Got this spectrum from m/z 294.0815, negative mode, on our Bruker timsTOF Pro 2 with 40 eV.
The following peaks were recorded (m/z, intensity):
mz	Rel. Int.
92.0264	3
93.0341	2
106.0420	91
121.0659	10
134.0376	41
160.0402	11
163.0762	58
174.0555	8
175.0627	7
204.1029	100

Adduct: [M-H]-
Neutral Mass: 295.0878
Precursor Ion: C14H16NO4S-
Fragments: 204.1029 C12H14NO2-; 160.0402 C9H6NO2-; 134.0376 C8H6O2-; 121.0659 C8H9O-; 106.0420 C7H6O-
Formula: C14H17NO4S
Rdbe: 7
Groups: carboxylic acid, amide, thioether, benzene ring
Smiles: C1SCCC1(NC(=O)c1ccc(OCC)cc1)C(=O)O
